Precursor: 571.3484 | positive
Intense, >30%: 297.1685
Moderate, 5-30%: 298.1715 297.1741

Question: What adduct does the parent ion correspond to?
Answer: [2M+Na]+
Question: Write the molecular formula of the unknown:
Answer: C15H22N4O
Question: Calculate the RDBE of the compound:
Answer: 7
Question: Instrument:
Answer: Bruker timsTOF Pro 2
Question: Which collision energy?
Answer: 40 eV
Question: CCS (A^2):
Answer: 241.4
